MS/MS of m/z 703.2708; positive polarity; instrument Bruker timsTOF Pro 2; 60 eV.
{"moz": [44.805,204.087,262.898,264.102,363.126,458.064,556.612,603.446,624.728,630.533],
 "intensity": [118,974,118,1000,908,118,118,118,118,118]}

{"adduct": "[2M+Na]+", "formula": "C19H20N2O4", "rdbe": "11", "smiles": "COc1ccc(OC)c(C(=O)N2CCCc3c(C(N)=O)cccc32)c1", "name": "1-(2,5-dimethoxybenzoyl)-1,2,3,4-tetrahydroquinoline-5-carboxamide"}
